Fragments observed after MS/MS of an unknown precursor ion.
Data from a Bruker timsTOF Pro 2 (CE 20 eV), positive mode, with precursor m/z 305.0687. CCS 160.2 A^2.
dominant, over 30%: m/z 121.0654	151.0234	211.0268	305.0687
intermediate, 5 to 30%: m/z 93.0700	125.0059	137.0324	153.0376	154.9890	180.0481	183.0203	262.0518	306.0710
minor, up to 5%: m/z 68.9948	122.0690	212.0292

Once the [M+H]+ adduct is accounted for, M = 305.0687 - 1.0073 = 304.0614 Da.
Accurate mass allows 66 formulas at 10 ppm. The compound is C11H11F3N4OS (+2.8 ppm, 7 rings plus double bonds).
MS2 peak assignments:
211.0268 C5H6F3N4S+, loss of C6H6O
153.0376 C3H4F3N4+, loss of C8H8OS
151.0234 C3H2F3N4+, loss of C8H10OS
121.0654 C8H9O+, loss of C3H3F3N4S
93.0700 C7H9+, loss of C4H3F3N4OS
68.9948 CF3+, loss of C10H12N4OS
Parts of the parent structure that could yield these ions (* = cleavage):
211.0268 *CCSc1nnnn1CC(F)(F)F
153.0376 *c1nnnn1CC(F)(F)F
151.0234 *c1nnnn1CC(F)(F)F
121.0654 *CCOc1ccccc1
Formula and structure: C11H11F3N4OS; FC(F)(F)Cn1nnnc1SCCOc1ccccc1
